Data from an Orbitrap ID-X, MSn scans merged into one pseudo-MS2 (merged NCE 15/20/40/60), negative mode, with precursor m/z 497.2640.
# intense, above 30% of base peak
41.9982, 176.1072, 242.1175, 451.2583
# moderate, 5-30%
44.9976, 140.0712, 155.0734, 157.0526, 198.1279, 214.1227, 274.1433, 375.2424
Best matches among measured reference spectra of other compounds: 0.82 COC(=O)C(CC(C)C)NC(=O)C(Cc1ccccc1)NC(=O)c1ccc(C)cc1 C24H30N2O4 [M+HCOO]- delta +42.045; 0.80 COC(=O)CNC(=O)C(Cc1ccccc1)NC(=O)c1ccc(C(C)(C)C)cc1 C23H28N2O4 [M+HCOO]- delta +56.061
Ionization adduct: [M+HCOO]-
Elemental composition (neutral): C27H36N2O4
For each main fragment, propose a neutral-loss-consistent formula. 242.1175 C15H16NO2-; 176.1072 C11H14NO-; 41.9982 CNO-
Which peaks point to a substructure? 41.9982 = cyanate
Molecular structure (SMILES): COC(=O)C(CC(C)C)NC(=O)C(Cc1ccccc1)NC(=O)c1ccc(C(C)(C)C)cc1
Compound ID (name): methyl N-((4-tert-butylphenyl)carbonyl)phenylalanylleucinate
